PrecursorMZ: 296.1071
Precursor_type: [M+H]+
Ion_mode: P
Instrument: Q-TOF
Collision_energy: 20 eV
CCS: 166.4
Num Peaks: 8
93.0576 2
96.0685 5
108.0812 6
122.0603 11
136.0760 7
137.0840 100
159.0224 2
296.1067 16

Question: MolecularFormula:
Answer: C13H17N3O3S
Question: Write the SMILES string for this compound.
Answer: COc1ccc(C)cc1NS(=O)(=O)c1cn(C)nc1C
